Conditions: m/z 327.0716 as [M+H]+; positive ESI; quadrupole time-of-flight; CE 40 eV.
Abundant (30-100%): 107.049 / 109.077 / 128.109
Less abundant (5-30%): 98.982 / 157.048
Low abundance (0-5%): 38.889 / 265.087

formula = C15H13ClF2N2O2
smiles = CN(Cc1ccc(OC(F)F)cc1)C(=O)c1ccc(Cl)cn1
